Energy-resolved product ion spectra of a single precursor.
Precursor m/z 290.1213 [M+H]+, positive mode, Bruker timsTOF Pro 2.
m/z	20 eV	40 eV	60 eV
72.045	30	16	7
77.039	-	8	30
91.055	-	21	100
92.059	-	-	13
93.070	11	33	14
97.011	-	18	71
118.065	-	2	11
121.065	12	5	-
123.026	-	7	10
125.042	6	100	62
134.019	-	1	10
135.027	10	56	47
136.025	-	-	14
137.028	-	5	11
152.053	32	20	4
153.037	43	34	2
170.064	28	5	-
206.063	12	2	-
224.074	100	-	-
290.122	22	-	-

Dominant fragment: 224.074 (C11H14NO2S+) at low energy, 91.055 (C7H7+) at high energy.
Which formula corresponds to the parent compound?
C16H19NO2S
Connectivity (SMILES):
C1C2C=CC1C(C(=O)NCC1OCCc3sccc31)C2
